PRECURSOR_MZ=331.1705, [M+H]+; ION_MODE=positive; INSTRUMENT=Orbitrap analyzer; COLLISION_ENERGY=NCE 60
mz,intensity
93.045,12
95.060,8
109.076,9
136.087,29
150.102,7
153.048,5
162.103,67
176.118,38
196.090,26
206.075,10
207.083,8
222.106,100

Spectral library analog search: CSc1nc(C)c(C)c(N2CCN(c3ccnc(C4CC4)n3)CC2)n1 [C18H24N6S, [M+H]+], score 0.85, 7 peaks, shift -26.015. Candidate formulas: C16H22N6S (+1.7 ppm), C13H23FN6OS (-1.8 ppm), C23H22O2 (+3.8 ppm); 20 CHNOPSFCl formulas within 5 ppm. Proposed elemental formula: C16H22N6S. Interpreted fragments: 222.106 C11H16N3S+; 206.075 C10H12N3S+; 196.090 C9H14N3S+; 176.118 C10H14N3+; 162.103 C9H12N3+; 136.087 C7H10N3+; 109.076 C6H9N2+; 93.045 C5H5N2+. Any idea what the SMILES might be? CCc1cc(N2CCN(c3ccnc(C)n3)CC2)nc(SC)n1.
